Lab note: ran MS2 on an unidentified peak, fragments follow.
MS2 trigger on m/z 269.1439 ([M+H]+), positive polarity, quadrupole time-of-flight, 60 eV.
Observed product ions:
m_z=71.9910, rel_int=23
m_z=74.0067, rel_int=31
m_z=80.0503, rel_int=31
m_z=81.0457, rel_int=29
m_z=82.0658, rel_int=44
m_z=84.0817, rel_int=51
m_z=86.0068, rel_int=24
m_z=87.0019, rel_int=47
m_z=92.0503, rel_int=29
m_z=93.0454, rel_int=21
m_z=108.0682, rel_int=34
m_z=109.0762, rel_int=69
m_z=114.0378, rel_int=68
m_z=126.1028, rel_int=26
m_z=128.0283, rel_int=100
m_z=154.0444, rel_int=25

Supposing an [M+H]+ ion, M works out to 269.1439 - 1.0073 = 268.1366 Da.
For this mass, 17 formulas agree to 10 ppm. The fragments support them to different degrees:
C10H25N2O2PS -3.0 ppm, 64%
C12H20N4OS +3.1 ppm, 100%
C14H21ClN2O +8.9 ppm, 66%
Annotation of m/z 87.0019 as C2H3N2S+ requires C12H20N4OS; C14H21ClN2O cannot supply it.
Fragment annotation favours C12H20N4OS, with a +3.1 ppm error and RDBE of 5.
Fragments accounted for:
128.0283 C4H6N3S+, loss of C8H15NO
109.0762 C6H9N2+, loss of C6H12N2OS
108.0682 C6H8N2+, loss of C6H13N2OS
87.0019 C2H3N2S+, loss of C10H18N2O
84.0817 C5H10N+, loss of C7H11N3OS; tetrahydropyridinium (piperidine type)
82.0658 C5H8N+, loss of C7H13N3OS
80.0503 C5H6N+, loss of C7H15N3OS
Portions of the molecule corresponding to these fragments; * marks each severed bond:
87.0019 *c1nsc(*)n1
84.0817 *C1CCCN(*)C1
82.0658 *C1CCCN(*)C1
80.0503 *C1CCCN(*)C1
Everything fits CCCC(=O)NC1CCCN(c2nc(C)ns2)C1, a C12H20N4OS molecule.
Configuration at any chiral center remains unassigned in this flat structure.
